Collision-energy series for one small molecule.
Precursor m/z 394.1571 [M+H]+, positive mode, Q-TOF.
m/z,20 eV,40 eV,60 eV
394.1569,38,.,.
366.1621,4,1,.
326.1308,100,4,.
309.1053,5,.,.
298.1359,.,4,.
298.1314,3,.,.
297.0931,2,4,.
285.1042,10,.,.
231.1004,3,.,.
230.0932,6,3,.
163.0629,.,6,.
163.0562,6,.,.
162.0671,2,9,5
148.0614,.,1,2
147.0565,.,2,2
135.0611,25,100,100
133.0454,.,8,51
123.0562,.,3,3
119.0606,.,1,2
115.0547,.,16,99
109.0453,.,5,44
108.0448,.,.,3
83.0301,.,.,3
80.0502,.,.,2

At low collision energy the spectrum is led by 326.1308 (C18H17FN3O2+); at high energy, 135.0611 (C9H8F+) takes over.
1. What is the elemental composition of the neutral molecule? C22H20FN3O3
2. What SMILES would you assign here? O=C(Nc1ccc(OCc2noc(C3CC3)n2)cc1)C1(c2ccc(F)cc2)CC1
